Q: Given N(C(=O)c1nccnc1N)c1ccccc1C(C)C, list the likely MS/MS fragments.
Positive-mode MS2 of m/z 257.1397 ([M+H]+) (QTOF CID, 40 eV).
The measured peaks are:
strong (>30%): 94.0401 [C4H4N3+] 144.0813 [C10H10N+]
medium (5-30%): 96.0560 [C4H6N3+]
weak (<5%): 122.0352 [C5H4N3O+] 67.0291 197.0829 [C11H9N4+]
Collision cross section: 167.6
